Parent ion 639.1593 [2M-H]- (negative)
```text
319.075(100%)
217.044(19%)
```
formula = C15H16N2O4S
instrument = Bruker timsTOF Pro 2
collision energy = 40 eV
ccs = 242.3
